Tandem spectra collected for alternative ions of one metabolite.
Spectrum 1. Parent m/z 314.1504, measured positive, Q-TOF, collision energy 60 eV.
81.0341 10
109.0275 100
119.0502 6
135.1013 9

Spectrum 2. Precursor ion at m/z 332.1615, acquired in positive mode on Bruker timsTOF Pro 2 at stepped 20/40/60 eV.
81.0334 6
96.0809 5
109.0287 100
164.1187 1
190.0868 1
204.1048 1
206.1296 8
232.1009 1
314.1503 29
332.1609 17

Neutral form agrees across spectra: 331.1537 from 314.1504 as [M+H-H2O]+; 331.1542 from 332.1615 as [M+H]+.
Q: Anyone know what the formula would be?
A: C17H21N3O4
Q: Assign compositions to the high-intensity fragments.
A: from the [M+H-H2O]+ precursor, 109.0275 C6H5O2+, 81.0341 C5H5O+
Q: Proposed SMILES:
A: Cc1cc(C(=O)N2CCCC(O)(Cc3nc(C4CC4)no3)C2)co1
